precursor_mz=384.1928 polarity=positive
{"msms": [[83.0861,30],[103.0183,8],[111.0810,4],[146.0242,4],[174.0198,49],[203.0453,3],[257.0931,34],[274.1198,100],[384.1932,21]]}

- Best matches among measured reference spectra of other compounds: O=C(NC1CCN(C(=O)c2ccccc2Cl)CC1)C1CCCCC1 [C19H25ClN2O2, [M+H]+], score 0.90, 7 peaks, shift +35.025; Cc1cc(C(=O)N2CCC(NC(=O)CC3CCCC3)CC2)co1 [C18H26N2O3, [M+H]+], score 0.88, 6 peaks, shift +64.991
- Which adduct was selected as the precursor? [M+H]+
- Which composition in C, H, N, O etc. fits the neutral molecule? C21H25N3O4
- Fragment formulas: 274.1198 C14H16N3O3+; 257.0931 C14H13N2O3+; 174.0198 C9H4NO3+; 146.0242 C8H4NO2+; 111.0810 C7H11O+; 103.0183 C7H3O+; 83.0861 C6H11+
- Which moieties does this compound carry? amide, imide, benzene ring, piperidine
- Which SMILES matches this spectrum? O=C1NC(=O)c2cc(C(=O)N3CCC(NC(=O)C4CCCCC4)CC3)ccc21
- MS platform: Bruker timsTOF Pro 2
- Energy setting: stepped 20/40/60 eV
- Collision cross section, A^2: 194.0
